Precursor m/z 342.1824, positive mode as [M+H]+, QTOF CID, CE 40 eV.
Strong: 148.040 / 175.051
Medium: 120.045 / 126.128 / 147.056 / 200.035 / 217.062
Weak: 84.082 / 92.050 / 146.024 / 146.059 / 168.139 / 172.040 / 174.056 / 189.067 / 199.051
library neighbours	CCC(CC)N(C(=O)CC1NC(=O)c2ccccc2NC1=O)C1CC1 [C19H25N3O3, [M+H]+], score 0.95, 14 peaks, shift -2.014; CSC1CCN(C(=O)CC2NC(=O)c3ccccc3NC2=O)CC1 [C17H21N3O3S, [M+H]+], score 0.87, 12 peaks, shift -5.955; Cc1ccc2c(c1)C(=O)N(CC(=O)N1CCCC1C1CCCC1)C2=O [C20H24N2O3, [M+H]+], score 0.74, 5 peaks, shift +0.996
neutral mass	341.1739
candidate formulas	C12H29ClN5O2P (+1.1 ppm), C10H28N7O2PS (-3.4 ppm), C19H23N3O3 (+3.5 ppm), C14H24ClN7O (+6.0 ppm), C13H24N7O2P (+6.5 ppm); 41 CHNOPSFCl formulas within 10 ppm
formula	C19H23N3O3
groups	amide; lactam; benzene ring
smiles	O=C1NC(CC(=O)N(C2CCC2)C2CCC2)C(=O)Nc2ccccc21
